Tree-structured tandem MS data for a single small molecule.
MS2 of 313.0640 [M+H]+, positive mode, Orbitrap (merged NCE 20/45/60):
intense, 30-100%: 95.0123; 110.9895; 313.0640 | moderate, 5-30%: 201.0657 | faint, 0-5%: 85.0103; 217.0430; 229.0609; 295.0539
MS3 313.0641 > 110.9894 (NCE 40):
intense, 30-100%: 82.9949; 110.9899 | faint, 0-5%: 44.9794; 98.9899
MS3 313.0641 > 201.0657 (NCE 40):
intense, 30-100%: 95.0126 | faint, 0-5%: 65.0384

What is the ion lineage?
C16H13N2O3S+ -(C11H10N2O2)-> C5H3OS+
C16H13N2O3S+ -(C5H4OS)-> C11H9N2O2+
Q: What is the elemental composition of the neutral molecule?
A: C16H12N2O3S
Q: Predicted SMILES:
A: c1ccoc1C(=O)Nc1ccc(NC(=O)c2cccs2)cc1
